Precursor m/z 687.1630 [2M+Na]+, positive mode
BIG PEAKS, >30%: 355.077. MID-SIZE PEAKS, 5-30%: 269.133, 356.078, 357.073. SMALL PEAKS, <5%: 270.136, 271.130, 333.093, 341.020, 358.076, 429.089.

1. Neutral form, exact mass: 332.0864
2. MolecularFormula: C13H20N2O4S2
3. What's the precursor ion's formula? C26H40N4NaO8S4+
4. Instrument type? Bruker timsTOF Pro 2
5. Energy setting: 40 eV
6. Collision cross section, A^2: 240.6
